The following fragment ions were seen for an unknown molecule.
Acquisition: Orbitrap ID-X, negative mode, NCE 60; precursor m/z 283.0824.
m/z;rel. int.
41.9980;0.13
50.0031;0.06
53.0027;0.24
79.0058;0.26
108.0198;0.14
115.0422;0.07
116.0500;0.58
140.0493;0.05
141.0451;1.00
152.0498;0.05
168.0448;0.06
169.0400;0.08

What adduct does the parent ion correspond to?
[M-H]-
Which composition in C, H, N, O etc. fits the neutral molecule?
C14H12N4O3
Q: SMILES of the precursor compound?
COC(=O)c1[nH]ncc1NC(=O)c1ccc2cc[nH]c2c1
